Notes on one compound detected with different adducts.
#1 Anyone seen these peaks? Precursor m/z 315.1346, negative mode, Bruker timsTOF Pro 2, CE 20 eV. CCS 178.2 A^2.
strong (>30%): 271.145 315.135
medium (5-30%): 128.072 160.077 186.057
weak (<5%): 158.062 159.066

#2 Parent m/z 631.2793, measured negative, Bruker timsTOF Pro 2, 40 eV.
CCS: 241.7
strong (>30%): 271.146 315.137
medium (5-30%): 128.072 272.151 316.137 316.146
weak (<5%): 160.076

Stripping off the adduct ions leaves 316.1419 from 315.1346 as [M-H]-; 316.1433 from 631.2793 as [2M-H]-.
1. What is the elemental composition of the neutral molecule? C17H20N2O4
2. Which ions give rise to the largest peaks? from the [M-H]- precursor, 271.145 C16H19N2O2-; 186.057 C11H8NO2-; 160.077 C10H10NO-; 128.072 C6H10NO2-
3. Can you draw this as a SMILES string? O=C(O)CC1CCCN1C(=O)CN1C(=O)CCc2ccccc21
